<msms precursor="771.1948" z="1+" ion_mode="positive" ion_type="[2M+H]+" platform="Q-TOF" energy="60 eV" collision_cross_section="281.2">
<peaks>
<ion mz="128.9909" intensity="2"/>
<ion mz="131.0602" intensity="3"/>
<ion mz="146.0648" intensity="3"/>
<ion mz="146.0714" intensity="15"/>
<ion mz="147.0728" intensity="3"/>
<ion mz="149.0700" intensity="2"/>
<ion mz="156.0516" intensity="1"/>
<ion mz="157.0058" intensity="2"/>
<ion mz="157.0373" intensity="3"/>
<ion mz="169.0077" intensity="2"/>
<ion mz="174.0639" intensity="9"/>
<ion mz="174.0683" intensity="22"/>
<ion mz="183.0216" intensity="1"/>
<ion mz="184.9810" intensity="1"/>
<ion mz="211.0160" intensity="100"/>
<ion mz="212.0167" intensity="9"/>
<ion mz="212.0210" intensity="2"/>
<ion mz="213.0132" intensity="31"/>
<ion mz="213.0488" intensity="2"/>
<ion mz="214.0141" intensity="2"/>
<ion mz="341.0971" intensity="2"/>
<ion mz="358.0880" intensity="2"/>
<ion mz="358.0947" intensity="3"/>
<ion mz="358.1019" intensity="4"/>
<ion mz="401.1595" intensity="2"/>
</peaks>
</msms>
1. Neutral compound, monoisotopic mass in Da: 385.0942
2. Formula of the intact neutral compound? C18H16ClN5O3
3. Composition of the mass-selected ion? C36H33Cl2N10O6+
4. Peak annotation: 211.0160 C10H8ClO3+
5. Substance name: 9-chloro-N-[2-methyl-3-(1H-1,2,3,4-tetrazol-1-yl)phenyl]-3,4-dihydro-2H-1,5-benzodioxepine-7-carboxamide
6. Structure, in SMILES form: c1(C)c(NC(=O)c2cc(Cl)c3c(c2)OCCCO3)cccc1-n1cnnn1
